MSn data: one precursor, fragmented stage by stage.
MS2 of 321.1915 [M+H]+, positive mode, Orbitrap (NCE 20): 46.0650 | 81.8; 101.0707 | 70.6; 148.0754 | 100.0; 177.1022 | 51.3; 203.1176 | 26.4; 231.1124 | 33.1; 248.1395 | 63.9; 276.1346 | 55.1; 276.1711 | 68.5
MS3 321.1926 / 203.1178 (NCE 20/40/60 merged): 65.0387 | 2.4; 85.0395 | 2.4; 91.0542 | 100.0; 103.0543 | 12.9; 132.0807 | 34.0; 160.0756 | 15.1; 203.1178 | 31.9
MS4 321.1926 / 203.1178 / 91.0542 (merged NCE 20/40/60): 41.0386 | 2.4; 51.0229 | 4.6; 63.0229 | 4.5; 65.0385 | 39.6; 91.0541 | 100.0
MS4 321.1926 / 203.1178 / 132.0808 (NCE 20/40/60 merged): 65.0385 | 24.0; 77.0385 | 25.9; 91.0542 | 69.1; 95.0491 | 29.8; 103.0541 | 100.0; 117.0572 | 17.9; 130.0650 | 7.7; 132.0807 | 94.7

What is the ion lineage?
C16H25N4O3+, minus C4H10N2O2 gives C12H15N2O+, minus C3H5NO gives C9H10N+
1. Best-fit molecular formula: C16H24N4O3
2. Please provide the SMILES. CC(NC(=O)CNC(C)(C(N)=O)c1ccccc1)C(=O)N(C)C
